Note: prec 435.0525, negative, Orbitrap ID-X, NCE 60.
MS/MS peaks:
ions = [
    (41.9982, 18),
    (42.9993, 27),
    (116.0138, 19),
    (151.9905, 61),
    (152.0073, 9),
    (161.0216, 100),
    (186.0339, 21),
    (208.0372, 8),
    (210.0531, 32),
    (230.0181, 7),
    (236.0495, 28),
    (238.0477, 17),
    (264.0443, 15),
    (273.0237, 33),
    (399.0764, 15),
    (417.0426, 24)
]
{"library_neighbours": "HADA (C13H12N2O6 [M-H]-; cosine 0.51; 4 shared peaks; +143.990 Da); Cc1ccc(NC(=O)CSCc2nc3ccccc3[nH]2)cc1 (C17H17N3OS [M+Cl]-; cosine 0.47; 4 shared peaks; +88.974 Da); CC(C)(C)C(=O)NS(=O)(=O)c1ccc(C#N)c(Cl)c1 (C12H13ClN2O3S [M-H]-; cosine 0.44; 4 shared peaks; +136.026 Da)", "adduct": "[M-H]-", "formula": "C19H13BClF3N2O4", "neutral_losses": "H2O (water) to 417.0426", "diagnostic_ions": "41.9982 = cyanate", "groups": "amide, benzene ring, pyridine, trifluoromethyl, aryl chloride", "smiles": "O=C(Nc1ccc(Cl)cc1B(O)O)c1ccc(Oc2ccc(C(F)(F)F)cc2)nc1", "name": "HSL-IN-1"}
